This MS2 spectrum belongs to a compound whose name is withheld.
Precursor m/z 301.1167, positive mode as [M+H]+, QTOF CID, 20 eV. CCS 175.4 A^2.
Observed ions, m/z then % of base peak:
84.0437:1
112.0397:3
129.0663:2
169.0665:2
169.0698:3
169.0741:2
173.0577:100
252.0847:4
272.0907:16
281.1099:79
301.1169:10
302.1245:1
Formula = C14H15F3N2O2
Smiles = Cc1cc(C(F)(F)F)ccc1CNC(=O)C1CNC(=O)C1
